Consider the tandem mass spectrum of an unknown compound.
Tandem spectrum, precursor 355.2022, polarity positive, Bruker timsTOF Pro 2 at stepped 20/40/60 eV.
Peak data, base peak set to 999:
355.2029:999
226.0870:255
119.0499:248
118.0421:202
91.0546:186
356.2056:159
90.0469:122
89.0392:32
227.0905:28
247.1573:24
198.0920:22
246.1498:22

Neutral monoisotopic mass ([M+H]+): 355.2022 - 1.0073 = 354.1949 Da
Tolerance 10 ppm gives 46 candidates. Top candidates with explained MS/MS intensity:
C12H28FN6O3P +1.3 ppm, 71%
C18H27FN2O4 -1.6 ppm, 64%
C21H26N2O3 +1.6 ppm, 86%
C16H27ClN6O +4.1 ppm, 64%
best_formula=C21H26N2O3 ppm_error=+1.6 rdbe=10
Explaining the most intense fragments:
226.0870 C14H12NO2+, loss of C7H15NO
119.0499 C8H7O+, loss of C13H20N2O2
118.0421 C8H6O+, loss of C13H21N2O2
91.0546 C7H7+, loss of C14H20N2O3; benzyl/tropylium
90.0469 C7H6+, loss of C14H21N2O3
89.0392 C7H5+, loss of C14H22N2O3
For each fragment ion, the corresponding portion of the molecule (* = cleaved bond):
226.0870 *C(=O)c1cccc(COc2ccc(C)nc2)c1
119.0499 *Cc1cccc(C(*)=O)c1
118.0421 *Cc1cccc(C(*)=O)c1
91.0546 *Cc1cccc(*)c1
Spectrum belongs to 5-({3-[4-(methoxymethyl)piperidine-1-carbonyl]phenyl}methoxy)-2-methylpyridine (C21H26N2O3); structure given as c1nc(C)ccc1OCc1cccc(C(=O)N2CCC(COC)CC2)c1.
